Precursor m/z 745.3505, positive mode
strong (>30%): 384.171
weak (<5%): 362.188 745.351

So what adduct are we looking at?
[2M+Na]+
What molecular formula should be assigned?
C19H24FN3O3
Best-matching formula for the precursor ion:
C38H48F2N6NaO6+
Instrument:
Bruker timsTOF Pro 2
Which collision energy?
20 eV
CCS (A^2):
265.5
